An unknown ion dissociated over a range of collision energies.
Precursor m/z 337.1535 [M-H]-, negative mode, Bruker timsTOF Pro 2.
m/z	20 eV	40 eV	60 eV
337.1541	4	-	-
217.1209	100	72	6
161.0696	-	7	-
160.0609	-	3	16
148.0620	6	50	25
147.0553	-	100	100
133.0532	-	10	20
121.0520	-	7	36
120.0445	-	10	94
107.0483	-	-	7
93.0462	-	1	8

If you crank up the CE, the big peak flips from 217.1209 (C10H13N6-) to 147.0553 (C8H7N2O-).
formula: C16H18N8O
smiles: Cc1nc2cncc(N3CCN(C(=O)Nc4ccncc4)CC3)n2n1
name: 4-{2-methyl-[1,2,4]triazolo[1,5-a]pyrazin-5-yl}-N-(pyridin-4-yl)piperazine-1-carboxamide
